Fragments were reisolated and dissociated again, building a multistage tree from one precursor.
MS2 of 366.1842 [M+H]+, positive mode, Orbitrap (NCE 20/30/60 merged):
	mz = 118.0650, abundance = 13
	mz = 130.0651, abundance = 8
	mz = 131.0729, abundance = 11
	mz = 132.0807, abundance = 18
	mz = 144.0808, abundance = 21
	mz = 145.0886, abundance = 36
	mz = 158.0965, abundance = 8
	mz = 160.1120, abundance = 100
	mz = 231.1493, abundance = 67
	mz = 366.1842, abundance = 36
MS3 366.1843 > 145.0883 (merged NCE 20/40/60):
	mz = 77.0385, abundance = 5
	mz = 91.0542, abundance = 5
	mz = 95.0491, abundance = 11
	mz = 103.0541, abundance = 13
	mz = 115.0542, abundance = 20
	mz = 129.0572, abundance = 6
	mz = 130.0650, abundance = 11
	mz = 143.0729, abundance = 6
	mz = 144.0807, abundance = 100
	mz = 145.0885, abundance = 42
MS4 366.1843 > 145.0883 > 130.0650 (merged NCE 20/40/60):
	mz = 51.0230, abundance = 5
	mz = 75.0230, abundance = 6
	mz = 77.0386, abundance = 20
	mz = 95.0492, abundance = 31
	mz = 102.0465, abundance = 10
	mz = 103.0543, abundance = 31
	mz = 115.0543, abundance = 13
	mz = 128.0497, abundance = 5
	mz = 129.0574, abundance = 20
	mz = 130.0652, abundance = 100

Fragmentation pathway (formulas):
C18H28N3O3S+ -(C8H17N2O3S)-> C10H11N+ -(CH3)-> C9H8N+
FORMULA	C18H27N3O3S
SMILES	CN(C)c1ccc(C2(C(=O)NCCN3CCS(=O)(=O)CC3)CC2)cc1
